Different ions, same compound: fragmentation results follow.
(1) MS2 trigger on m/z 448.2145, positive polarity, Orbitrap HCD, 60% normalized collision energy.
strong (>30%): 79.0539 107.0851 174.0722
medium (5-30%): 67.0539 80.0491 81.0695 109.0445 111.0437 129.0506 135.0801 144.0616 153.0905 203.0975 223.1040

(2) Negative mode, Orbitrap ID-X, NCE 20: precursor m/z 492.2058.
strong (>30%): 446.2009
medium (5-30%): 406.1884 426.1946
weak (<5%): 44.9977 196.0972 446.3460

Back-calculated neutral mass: 447.2072 from 448.2145 as [M+H]+; 447.2076 from 492.2058 as [M+HCOO]-.
Formula	C22H27F2N5O3
Fragments	from the [M+HCOO]- precursor, 446.2009 C22H26F2N5O3-; 426.1946 C22H25FN5O3-; 406.1884 C22H24N5O3-
Smiles	CC(F)(F)c1ccc(Cn2cc(CCNC(=O)C34CCC(C(=O)O)(CC3)CC4)nn2)nc1
